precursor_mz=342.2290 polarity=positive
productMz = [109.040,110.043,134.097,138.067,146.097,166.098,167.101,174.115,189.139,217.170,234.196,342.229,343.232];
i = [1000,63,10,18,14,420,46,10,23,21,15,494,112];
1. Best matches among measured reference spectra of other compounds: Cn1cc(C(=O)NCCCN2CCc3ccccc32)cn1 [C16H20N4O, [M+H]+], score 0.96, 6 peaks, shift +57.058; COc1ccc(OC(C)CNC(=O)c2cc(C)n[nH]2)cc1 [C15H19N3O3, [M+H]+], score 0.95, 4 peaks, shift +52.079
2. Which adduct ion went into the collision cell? [M+H]+
3. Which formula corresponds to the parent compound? C19H27N5O
4. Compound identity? 5-methyl-N-{3-[4-(3-methylphenyl)piperazin-1-yl]propyl}-1H-pyrazole-4-carboxamide
5. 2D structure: Cc1cccc(N2CCN(CCCNC(=O)c3cn[nH]c3C)CC2)c1
6. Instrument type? Bruker timsTOF Pro 2
7. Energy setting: stepped 20/40/60 eV
8. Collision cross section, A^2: 190.8
